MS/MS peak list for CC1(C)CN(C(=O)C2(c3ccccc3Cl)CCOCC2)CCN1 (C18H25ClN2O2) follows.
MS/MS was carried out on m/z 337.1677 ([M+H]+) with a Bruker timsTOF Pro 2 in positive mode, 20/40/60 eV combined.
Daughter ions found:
5-30%: 103.055 [C8H7+], 115.055 [C9H7+], 116.063 [C9H8+], 129.070 [C10H9+], 130.078 [C10H10+], 139.031 [C8H8Cl+], 141.070 [C11H9+], 142.078 [C11H10+], 151.032 [C9H8Cl+], 165.047 [C10H10Cl+], 177.047 [C11H10Cl+], 266.095 [C14H17ClNO2+], 320.142 [C18H23ClNO2+]
>30%: 125.016 [C7H6Cl+], 195.058 [C11H12ClO+], 337.168 [C18H26ClN2O2+]
Collision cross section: 175.6
